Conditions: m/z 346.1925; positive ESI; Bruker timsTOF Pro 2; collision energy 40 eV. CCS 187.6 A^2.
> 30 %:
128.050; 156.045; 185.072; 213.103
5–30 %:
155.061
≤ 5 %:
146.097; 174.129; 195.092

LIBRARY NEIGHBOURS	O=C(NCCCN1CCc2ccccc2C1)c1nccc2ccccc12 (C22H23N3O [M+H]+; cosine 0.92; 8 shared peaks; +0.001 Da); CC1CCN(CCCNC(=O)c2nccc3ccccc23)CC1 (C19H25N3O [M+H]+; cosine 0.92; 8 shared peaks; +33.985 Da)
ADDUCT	[M+H]+
FORMULA	C22H23N3O
FRAGMENTS	213.103 C13H13N2O+; 185.072 C11H9N2O+; 156.045 C10H6NO+; 155.061 C10H7N2+; 146.097 C10H12N+; 128.050 C9H6N+
SMILES	O=C(NCCCN1CCc2ccccc2C1)c1ccc2ccccc2n1
